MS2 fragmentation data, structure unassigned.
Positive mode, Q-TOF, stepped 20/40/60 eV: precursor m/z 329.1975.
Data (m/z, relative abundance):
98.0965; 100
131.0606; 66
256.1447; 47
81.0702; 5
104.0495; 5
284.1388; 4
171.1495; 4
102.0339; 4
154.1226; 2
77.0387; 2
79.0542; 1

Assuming [M+H]+, what neutral mass results? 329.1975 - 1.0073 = 328.1902 Da.
10 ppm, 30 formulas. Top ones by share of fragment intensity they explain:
C18H24N4O2 +0.9 ppm, 100%
C11H21FN10O +5.6 ppm, 100%
C14H20N10 +9.1 ppm, 76%
Candidate C18H24N4O2 preferred (+0.9 ppm, RDBE 9); candidates such as C11H21FN10O achieve the same coverage only with more heteroatom kinds.
MS2 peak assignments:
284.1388 C16H18N3O2+, loss of dimethylamine or ethylamine (C2H7N)
256.1447 C15H18N3O+, loss of C3H7NO
171.1495 C9H19N2O+, loss of C9H6N2O
131.0606 C8H7N2+, loss of C10H18N2O2
104.0495 C7H6N+, loss of C11H19N3O2
98.0965 C6H12N+, loss of C12H13N3O2
81.0702 C6H9+, loss of C12H16N4O2
Assign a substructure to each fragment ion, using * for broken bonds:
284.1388 *C(=O)C1(NC(=O)CNc2ccc(C#N)cc2)CCCCC1
256.1447 *C1(NC(=O)CNc2ccc(C#N)cc2)CCCCC1
171.1495 *NC1(C(=O)NCC)CCCCC1
131.0606 *CNc1ccc(C#N)cc1
Verdict: 1-{2-[(4-cyanophenyl)amino]acetamido}-N-ethylcyclohexane-1-carboxamide, formula C18H24N4O2, SMILES CCNC(=O)C1(NC(=O)CNc2ccc(C#N)cc2)CCCCC1.
